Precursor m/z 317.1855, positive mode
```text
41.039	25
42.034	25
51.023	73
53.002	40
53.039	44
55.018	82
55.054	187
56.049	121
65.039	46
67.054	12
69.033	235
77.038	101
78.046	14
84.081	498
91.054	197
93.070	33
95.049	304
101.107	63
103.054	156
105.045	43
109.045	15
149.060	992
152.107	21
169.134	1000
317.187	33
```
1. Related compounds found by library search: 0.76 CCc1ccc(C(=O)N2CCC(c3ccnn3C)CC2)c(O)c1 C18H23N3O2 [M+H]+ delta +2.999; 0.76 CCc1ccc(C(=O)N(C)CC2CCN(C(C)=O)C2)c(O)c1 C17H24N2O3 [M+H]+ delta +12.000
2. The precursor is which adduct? [M+H]+
3. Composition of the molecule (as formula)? C18H24N2O3
4. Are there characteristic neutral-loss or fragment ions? 91.054 = benzyl/tropylium, 84.081 = tetrahydropyridinium (piperidine type), 77.038 = phenyl
5. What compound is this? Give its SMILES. CCc1ccc(O)c(C(=O)N2CCC(NC(=O)C3CC3)CC2)c1
6. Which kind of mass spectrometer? Orbitrap ID-X, MSn scans merged into one pseudo-MS2
7. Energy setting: stepped or merged NCE 20/30/40/60
